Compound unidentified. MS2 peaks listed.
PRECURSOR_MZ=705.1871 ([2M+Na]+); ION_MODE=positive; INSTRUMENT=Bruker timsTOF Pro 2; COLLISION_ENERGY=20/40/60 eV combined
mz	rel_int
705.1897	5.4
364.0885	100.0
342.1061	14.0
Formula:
C15H14F3N3O3
Predicted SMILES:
c1(C2CC(O)CN2C(=O)c2noc(C)n2)ccccc1C(F)(F)F
So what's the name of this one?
1-(5-methyl-1,2,4-oxadiazole-3-carbonyl)-5-[2-(trifluoromethyl)phenyl]pyrrolidin-3-ol
